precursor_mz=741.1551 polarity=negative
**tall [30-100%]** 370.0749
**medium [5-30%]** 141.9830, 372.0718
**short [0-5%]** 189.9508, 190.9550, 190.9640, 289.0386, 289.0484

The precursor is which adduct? [2M-H]-
Formula: C14H18ClN5O3S
Best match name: 1-(5-chloro-2-methoxybenzenesulfonyl)-4-[(1H-1,2,4-triazol-3-yl)methyl]piperazine
Candidate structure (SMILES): COc1ccc(Cl)cc1S(=O)(=O)N1CCN(Cc2nc[nH]n2)CC1
Instrument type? Bruker timsTOF Pro 2
Collision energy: 20/40/60 eV combined
CCS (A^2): 246.3
